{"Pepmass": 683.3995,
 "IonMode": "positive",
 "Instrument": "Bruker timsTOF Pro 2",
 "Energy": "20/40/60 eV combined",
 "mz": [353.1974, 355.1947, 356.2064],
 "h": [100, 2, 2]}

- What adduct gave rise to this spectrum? [2M+Na]+
- Which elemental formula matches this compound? C18H26N4O2
